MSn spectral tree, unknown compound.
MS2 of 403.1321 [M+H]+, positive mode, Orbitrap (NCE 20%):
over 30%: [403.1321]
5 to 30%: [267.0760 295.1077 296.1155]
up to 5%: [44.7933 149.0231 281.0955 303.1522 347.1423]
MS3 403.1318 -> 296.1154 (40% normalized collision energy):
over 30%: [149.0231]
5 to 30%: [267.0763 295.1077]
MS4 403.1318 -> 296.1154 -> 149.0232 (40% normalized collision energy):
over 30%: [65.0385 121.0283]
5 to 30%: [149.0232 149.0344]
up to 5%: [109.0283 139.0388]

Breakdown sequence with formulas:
C20H23N2O5S+ -(C3H7O2S)-> C17H16N2O3+ -(C9H11N2)-> C8H5O3+
formula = C20H22N2O5S
smiles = CCCS(=O)(=O)N1CCCc2ccc(NC(=O)c3ccc4c(c3)OCO4)cc21
